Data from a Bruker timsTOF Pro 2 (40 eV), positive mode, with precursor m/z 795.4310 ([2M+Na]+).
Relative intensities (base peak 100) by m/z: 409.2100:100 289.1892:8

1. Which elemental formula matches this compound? C22H30N2O4
2. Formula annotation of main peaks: 409.2100 C22H30N2NaO4+; 289.1892 C15H26N2NaO2+
3. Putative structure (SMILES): CC1(C)CN(C(=O)C2CCCN2C(=O)c2ccccc2O)CC2(CCCC2)O1
